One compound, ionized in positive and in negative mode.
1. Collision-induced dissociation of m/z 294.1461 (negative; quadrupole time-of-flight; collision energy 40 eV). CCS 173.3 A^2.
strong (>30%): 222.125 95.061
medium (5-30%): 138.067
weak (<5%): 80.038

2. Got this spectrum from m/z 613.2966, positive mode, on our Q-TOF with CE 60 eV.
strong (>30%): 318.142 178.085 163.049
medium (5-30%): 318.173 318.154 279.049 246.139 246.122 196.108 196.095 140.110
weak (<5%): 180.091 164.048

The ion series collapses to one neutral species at 295.1534 from 294.1461 as [M-H]-, 295.1537 from 613.2966 as [2M+Na]+.
- Give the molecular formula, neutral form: C14H21N3O4
- Note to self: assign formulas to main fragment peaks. from the [2M+Na]+ precursor, 318.142 C14H21N3NaO4+, 246.122 C11H17N3NaO2+, 196.095 C8H15NNaO3+, 178.085 C8H13NNaO2+, 163.049 C8H7N2O2+
- Compound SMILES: c1c(C(=O)N(CCC(=O)O)CC2CCCO2)n[nH]c1CC
